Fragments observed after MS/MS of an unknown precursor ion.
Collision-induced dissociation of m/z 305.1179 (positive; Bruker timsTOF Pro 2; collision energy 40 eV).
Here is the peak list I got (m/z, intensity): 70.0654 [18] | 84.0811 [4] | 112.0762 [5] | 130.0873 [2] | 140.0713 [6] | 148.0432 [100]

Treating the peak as [M+H]+ leaves a neutral of 305.1179 - 1.0073 = 304.1106 Da.
Formula: C12H20N2O5S, +4.4 ppm, RDBE 4 (one of 49 candidates at 10 ppm).
Explaining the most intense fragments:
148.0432 C5H10NO2S+, loss of C7H11NO3
140.0713 C7H10NO2+, loss of C5H11NO3S
112.0762 C6H10NO+, loss of C6H11NO4S
84.0811 C5H10N+, loss of C7H11NO5S; tetrahydropyridinium (piperidine type)
70.0654 C4H8N+, loss of C8H13NO5S; pyrrolinium (proline/pyrrolidine immonium)
Here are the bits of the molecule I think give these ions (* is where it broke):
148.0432 *C1CCCN1S(C)(=O)=O
140.0713 *C(=O)C1CCCN(C(*)=O)C1
84.0811 *C1CCCN(*)C1
70.0654 *C1CCCN1*
Record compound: 1-(1-methanesulfonylpyrrolidine-2-carbonyl)piperidine-3-carboxylic acid [C12H20N2O5S] CS(=O)(=O)N1CCCC1C(=O)N1CCCC(C(=O)O)C1
